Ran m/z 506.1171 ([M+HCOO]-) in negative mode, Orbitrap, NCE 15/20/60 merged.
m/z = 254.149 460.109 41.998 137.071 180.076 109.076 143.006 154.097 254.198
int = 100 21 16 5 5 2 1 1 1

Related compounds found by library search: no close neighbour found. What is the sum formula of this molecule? C19H25ClFN3O5S. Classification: Benzenoids > Benzene and substituted derivatives > Halobenzenes. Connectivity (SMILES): C(=O)(NC(c1nnc(S(=O)(=O)Cc2c(F)cccc2Cl)o1)C(C)CC)OC(C)(C)C.
